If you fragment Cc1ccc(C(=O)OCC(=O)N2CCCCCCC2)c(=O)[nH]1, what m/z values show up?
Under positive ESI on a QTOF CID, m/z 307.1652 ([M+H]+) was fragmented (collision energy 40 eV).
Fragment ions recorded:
80.050 (I=21)
108.045 (I=81)
112.112 (I=48)
136.040 (I=1000)
172.134 (I=64)
